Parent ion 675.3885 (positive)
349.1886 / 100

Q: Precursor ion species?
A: [2M+Na]+
Q: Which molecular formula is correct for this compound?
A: C20H26N2O2
Q: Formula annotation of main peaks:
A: 349.1886 C20H26N2NaO2+
Q: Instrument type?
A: Bruker timsTOF Pro 2
Q: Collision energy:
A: 40 eV
Q: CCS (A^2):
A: 253.8
